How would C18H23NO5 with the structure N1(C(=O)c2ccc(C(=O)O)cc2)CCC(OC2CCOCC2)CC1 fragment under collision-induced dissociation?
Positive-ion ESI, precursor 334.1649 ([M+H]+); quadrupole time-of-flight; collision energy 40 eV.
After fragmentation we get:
121.029 / 93 | 149.024 / 999 | 178.050 / 25 | 232.098 / 64
Ion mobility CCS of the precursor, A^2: 187.9
